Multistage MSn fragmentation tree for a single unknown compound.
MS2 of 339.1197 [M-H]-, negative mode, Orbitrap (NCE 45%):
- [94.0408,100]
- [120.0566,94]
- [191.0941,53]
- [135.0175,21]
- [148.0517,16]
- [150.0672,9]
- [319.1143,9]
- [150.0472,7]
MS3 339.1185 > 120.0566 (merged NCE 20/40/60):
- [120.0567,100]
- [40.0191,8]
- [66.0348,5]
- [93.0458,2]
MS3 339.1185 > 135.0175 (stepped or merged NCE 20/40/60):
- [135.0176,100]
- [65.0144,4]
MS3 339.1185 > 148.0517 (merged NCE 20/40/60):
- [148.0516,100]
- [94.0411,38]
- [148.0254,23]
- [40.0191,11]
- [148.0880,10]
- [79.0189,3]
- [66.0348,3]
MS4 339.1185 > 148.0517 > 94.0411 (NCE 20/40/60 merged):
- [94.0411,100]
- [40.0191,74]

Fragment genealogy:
C14H14F3N6O- -(C8H8F3N3O)-> C6H6N3-
C14H14F3N6O- -(C10H12N4O)-> C4H2F3N2-
C14H14F3N6O- -(C7H8F3N3)-> C7H6N3O- -(C3H2O)-> C4H4N3-
1. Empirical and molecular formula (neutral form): C14H15F3N6O
2. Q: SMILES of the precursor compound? c12cnc(C(F)(F)F)n1CCN(C(=O)C1CCc3n[nH]nc3C1)C2
